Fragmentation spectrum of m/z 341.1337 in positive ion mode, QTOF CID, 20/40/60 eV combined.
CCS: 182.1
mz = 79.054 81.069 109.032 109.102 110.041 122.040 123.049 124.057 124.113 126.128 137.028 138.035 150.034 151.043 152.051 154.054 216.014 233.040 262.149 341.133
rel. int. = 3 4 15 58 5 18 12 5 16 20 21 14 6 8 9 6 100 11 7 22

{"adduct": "[M+H-CH3OH]+", "neutral_mass": "372.1519", "candidate_formulas": "C17H25FN2O4S (+2.0 ppm), C15H27F3N2OS2 (+2.5 ppm), C13H30ClN4O2PS (+2.9 ppm), C16H28Cl2F2N2O (-5.5 ppm); 95 CHNOPSFCl formulas within 10 ppm", "formula": "C17H25FN2O4S", "fragments": "216.014 C8H7FNO3S+, 126.128 C8H16N+, 124.113 C8H14N+, 122.040 C7H5FN+, 109.102 C8H13+", "smiles": "COC1(CNC(=O)c2cc(F)ccc2NS(C)(=O)=O)CCC(C)CC1"}
